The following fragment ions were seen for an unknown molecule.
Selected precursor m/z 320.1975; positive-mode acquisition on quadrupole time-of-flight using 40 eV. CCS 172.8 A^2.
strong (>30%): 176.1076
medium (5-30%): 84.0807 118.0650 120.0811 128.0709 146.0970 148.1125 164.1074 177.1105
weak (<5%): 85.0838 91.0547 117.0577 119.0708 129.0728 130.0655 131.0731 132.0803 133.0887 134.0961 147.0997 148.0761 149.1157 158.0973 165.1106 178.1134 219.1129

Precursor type [M+H]+; M(neutral) = 320.1975 - 1.0073 = 319.1902 Da.
Entry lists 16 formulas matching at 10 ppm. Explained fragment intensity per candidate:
C17H25N3O3 +2.0 ppm, 83%
C11H26N7O2P +5.2 ppm, 30%
C15H22FN7 -5.8 ppm, 33%
C10H22FN9O2 +6.8 ppm, 78%
C12H23F2N7O -9.4 ppm, 29%
Of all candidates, C17H25N3O3 explains the product ions best (+2.0 ppm, RDBE 7).
Product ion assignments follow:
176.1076 C11H14NO+, loss of C6H12N2O2
164.1074 C10H14NO+, loss of C7H12N2O2
148.1125 C10H14N+, loss of C7H12N2O3
146.0970 C10H12N+, loss of C7H14N2O3
128.0709 C6H10NO2+, loss of C11H16N2O
118.0650 C8H8N+, loss of C9H18N2O3
84.0807 C5H10N+, loss of C12H16N2O3; tetrahydropyridinium (piperidine type)
Identified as O=C(NCc1ccccc1N1CCOCC1)N1CCCC(O)C1 (molecular formula C17H25N3O3).
